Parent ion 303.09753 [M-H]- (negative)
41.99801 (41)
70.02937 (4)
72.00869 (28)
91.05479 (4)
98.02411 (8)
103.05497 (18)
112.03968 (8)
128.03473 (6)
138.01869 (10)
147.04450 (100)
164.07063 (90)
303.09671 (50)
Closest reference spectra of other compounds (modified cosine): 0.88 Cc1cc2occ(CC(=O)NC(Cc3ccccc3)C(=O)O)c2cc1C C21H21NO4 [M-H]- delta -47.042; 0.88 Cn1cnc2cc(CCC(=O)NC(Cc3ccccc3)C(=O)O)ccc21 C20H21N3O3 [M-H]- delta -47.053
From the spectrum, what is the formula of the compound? C15H16N2O5
Molecular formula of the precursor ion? C15H15N2O5-
Which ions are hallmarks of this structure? 41.99801 = cyanate
Chemical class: Organic acids and derivatives > Carboxylic acids and derivatives
Q: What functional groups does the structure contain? carboxylic acid; amide; benzene ring
Structure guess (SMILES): O=C(CCc1cc(=O)[nH]o1)NC(Cc1ccccc1)C(=O)O
Record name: (2S)-2-[3-(3-hydroxy-1,2-oxazol-5-yl)propanoylamino]-3-phenylpropanoic acid
MS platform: Orbitrap ID-X, MSn scans merged into one pseudo-MS2
Which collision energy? merged NCE 20/30/40/60
